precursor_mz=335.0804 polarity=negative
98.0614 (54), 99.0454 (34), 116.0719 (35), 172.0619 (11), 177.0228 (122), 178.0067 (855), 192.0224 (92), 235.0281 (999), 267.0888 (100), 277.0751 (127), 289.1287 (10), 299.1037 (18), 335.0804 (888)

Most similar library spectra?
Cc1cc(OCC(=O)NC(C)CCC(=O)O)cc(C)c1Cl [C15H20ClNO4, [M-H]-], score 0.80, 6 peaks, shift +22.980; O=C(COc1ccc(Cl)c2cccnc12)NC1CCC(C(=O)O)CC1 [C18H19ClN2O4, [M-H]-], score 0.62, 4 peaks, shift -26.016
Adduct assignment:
[M-H]-
Based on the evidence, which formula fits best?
C16H17ClN2O4
Elucidated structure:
O=C(O)CCCCNC(=O)COc1ccc(Cl)c2cccnc12
Instrument:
Orbitrap ID-X
CE:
NCE 20
